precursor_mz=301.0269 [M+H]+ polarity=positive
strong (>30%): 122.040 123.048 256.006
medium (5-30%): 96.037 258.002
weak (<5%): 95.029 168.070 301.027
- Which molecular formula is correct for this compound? C9H8F4N2O3S
- Major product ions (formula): 256.006 C8H6F4NO2S+, 123.048 C7H6FN+, 122.040 C7H5FN+, 96.037 C6H5F+, 95.029 C6H4F+
- Parent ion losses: CH3NO (formamide (or NH3 + CO)) to 256.006
- Compound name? 2-[(4-fluoro-2-trifluoromethanesulfonylphenyl)amino]acetamide
- Deduced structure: NC(=O)CNc1ccc(F)cc1S(=O)(=O)C(F)(F)F
- Instrument: Bruker timsTOF Pro 2
- CE: stepped 20/40/60 eV
- Collision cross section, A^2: 153.9
